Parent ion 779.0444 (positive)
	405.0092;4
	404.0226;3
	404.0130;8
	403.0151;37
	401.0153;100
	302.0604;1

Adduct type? [2M+Na]+. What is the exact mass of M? 378.0263. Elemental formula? C17H15ClN2O2S2. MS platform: Bruker timsTOF Pro 2. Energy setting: stepped 20/40/60 eV. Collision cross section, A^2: 255.8.
